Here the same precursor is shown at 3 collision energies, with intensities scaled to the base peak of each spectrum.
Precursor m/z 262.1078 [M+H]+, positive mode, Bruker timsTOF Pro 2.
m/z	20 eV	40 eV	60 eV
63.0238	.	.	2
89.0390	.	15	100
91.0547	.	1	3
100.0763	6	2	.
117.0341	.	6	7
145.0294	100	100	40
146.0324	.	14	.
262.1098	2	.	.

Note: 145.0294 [C9H5O2+] is the top peak at low CE, replaced by 89.0390 [C7H5+] once the energy is high.
1. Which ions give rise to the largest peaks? 145.0294 C9H5O2+, 89.0390 C7H5+
2. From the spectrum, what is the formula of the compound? C14H15NO4
3. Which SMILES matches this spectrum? CC(CCC(=O)O)NC(=O)c1coc2ccccc12
